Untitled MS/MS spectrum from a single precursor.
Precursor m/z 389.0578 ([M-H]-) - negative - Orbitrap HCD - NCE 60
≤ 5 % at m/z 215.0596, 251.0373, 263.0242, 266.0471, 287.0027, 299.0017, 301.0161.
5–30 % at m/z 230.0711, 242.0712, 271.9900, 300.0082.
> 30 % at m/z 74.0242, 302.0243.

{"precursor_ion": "C18H15Cl2N4O2-", "formula": "C18H16Cl2N4O2", "groups": "amide; alcohol; aniline nitrogen; benzene ring; pyridine; indole; aryl chloride", "smiles": "Nc1ccc(-c2cc(Cl)c(Cl)c3[nH]c4c(c23)CN(C(=O)CO)CC4)cn1"}
